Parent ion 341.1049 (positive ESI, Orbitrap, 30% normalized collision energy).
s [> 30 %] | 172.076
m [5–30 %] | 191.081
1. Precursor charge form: [M+H]+
2. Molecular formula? C19H17ClN2O2
3. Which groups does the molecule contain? amide; benzene ring; pyridine; aryl chloride
4. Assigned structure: Cc1ccc2cc(CN(C)C(=O)c3cccc(Cl)c3)c(=O)[nH]c2c1
5. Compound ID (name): 3-chloro-N-[(2-hydroxy-7-methyl-3-quinolinyl)methyl]-N-methylbenzamide
